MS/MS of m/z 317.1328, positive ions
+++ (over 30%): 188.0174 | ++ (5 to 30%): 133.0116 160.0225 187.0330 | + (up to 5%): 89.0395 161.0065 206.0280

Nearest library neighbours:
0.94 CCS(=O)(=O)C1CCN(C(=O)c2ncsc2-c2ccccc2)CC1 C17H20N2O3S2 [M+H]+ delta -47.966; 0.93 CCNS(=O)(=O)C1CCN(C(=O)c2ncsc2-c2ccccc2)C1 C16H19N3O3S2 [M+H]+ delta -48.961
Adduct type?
[M+H]+
Possible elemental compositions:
C17H20N2O2S (+3.1 ppm), C14H24ClF3S (+5.0 ppm), C22H20S (-9.6 ppm), C8H19F2N6O3P (+9.8 ppm); 52 CHNOPSFCl formulas within 10 ppm
Write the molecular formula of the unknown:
C17H20N2O2S
Structure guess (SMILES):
COCCC1(C)CN(C(=O)c2ncsc2-c2ccccc2)C1
Instrument:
Bruker timsTOF Pro 2
Collision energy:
40 eV
Collision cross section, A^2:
171.7
